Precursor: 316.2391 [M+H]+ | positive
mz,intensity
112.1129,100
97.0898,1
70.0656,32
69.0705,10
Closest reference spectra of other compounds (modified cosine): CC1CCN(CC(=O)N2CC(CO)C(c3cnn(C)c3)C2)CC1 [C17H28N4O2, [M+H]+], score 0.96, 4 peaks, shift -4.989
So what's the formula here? C19H29N3O
Calculated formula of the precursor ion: C19H30N3O+
Fragmentation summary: 112.1129 C7H14N+; 70.0656 C4H8N+; 69.0705 C5H9+
Suggested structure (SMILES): CC1CCN(CC(=O)N2CCC(Cc3cccnc3)CC2)CC1
Which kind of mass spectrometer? Bruker timsTOF Pro 2
Energy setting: 60 eV
Collision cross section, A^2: 185.8
